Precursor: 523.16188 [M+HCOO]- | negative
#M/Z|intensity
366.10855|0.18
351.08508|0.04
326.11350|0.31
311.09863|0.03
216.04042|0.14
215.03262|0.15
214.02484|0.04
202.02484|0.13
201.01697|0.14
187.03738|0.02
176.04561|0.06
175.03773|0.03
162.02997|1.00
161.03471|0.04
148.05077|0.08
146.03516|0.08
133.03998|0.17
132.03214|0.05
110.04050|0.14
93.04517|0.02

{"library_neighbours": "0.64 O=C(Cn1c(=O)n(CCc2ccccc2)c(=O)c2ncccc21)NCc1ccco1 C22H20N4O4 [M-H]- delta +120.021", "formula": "C25H23FN4O5", "fragments": "366.10855 C19H16N3O5-; 326.11350 C17H16N3O4-; 216.04042 C10H6N3O3-; 202.02484 C9H4N3O3-; 162.02997 C7H4N3O2-; 148.05077 C7H6N3O-; 146.03516 C7H4N3O-; 110.04050 C6H5FN-", "smiles": "COc1ccc(CCn2c(=O)c3ncccc3n(CC(=O)Nc3ccc(F)cc3)c2=O)cc1OC", "instrument": "Orbitrap ID-X", "collision_energy": "60% (normalized)"}
